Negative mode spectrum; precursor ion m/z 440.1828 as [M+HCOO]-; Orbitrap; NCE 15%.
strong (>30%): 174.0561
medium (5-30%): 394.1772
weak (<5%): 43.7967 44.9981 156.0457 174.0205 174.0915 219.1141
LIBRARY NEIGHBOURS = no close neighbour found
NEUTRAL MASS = 395.1845
FORMULA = C22H25N3O4
FRAGMENTS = 394.1772 C22H24N3O4-, 174.0561 C10H8NO2-
NEUTRAL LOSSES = CH2O2 (formic acid from the adduct) to 394.1772
RDBE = 12
GROUPS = amide, alcohol, methoxy, urea, benzene ring, pyrrolidine
SMILES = COc1ccc(C(=O)N2CCCC2)cc1NC(=O)NC1c2ccccc2CC1O
